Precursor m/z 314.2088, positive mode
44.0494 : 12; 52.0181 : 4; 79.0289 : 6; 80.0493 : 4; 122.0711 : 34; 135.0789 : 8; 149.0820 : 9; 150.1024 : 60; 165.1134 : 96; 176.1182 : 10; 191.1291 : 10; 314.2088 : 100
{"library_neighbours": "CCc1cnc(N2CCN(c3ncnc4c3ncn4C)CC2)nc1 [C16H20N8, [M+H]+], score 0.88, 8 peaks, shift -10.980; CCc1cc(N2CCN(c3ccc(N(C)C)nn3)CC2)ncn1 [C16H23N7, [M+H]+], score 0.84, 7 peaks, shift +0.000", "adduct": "[M+H]+", "neutral_mass": "313.2015", "candidate_formulas": "C16H23N7 (+0.1 ppm), C12H28FN3O5 (+0.7 ppm), C13H24FN7O (-3.6 ppm), C15H27F4NO (-4.3 ppm), C15H27N3O4 (+4.4 ppm); 6 CHNOPSFCl formulas within 5 ppm", "formula": "C16H23N7", "precursor_ion": "C16H24N7+", "fragments": "191.1291 C10H15N4+, 176.1182 C10H14N3+, 165.1134 C8H13N4+, 150.1024 C8H12N3+, 149.0820 C7H9N4+, 135.0789 C7H9N3+, 122.0711 C6H8N3+, 44.0494 C2H6N+", "smiles": "CCc1cnc(N2CCN(c3ccc(N(C)C)nn3)CC2)nc1", "instrument": "Orbitrap ID-X, MSn scans merged into one pseudo-MS2", "collision_energy": "merged NCE 20/40/45/60"}
